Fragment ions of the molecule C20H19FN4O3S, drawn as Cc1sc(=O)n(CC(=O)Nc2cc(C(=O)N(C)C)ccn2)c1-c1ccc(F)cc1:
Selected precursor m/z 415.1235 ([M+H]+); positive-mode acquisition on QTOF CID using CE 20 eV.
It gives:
(166.098 17%) [C8H12N3O+]; (194.044 6%) [C10H9FNS+]; (222.039 67%) [C11H9FNOS+]; (224.036 4%); (250.034 68%) [C12H9FNO2S+]; (252.032 5%); (415.124 100%) [C20H20FN4O3S+]
CCS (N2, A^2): 204.4
